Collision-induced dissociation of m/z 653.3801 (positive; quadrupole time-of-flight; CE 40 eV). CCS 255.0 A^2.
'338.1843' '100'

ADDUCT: [2M+Na]+
FORMULA: C18H25N3O2
PRECURSOR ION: C36H50N6NaO4+
FRAGMENTS: 338.1843 C18H25N3NaO2+
